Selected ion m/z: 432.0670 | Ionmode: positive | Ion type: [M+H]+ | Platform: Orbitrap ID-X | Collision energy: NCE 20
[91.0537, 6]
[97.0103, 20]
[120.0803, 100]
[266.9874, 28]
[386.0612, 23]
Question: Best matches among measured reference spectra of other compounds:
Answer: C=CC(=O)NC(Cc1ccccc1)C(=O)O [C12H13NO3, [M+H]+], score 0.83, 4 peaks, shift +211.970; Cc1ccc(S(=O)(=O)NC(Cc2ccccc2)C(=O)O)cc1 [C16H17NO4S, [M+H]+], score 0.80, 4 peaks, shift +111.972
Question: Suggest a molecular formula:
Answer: C21H18ClNO5S
Question: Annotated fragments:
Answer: 386.0612 C20H17ClNO3S+; 266.9874 C12H8ClO3S+; 120.0803 C8H10N+
Question: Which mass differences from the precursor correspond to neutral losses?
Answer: CH2O2 (formic acid (or H2O + CO)) to 386.0612
Question: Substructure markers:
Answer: 120.0803 = phenylalanine immonium; 91.0537 = benzyl/tropylium
Question: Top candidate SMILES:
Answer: O=C(O)C(Cc1ccccc1)NS(=O)(=O)c1ccc(Oc2ccccc2Cl)cc1
